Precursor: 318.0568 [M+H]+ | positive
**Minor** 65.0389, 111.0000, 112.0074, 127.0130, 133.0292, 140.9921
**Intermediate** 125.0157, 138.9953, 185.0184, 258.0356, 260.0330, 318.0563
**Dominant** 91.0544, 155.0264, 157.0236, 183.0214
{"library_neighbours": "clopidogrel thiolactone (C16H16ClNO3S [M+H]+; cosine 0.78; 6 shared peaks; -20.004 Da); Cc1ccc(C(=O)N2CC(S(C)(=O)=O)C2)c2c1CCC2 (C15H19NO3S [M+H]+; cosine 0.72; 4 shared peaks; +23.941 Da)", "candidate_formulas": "C13H16ClNO4S (+2.1 ppm), C11H15N3O4S2 (-2.8 ppm), C9H6F3N7O3 (+3.5 ppm), C8H10F3N3O7 (+7.7 ppm), C9H9ClF5N5 (+9.0 ppm); 72 CHNOPSFCl formulas within 10 ppm", "formula": "C13H16ClNO4S", "precursor_ion": "C13H17ClNO4S+", "fragments": "258.0356 C11H13ClNO2S+, 183.0214 C9H8ClO2+, 155.0264 C8H8ClO+, 138.9953 C7H4ClO+, 125.0157 C7H6Cl+, 111.0000 C6H4Cl+, 91.0544 C7H7+", "smiles": "COC(=O)C(c1cccc(Cl)c1)N1CCS(=O)(=O)CC1", "instrument": "Bruker timsTOF Pro 2", "collision_energy": "stepped 20/40/60 eV", "ccs": "171.6"}
